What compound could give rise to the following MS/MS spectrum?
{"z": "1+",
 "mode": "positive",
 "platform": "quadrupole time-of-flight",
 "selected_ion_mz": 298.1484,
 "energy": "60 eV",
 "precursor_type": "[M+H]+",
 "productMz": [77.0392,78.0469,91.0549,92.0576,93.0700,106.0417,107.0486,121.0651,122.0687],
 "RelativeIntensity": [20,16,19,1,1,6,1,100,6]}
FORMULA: C15H23NO3S
SMILES: c1cc(CNC2CCCCC2S(C)(=O)=O)ccc1OC
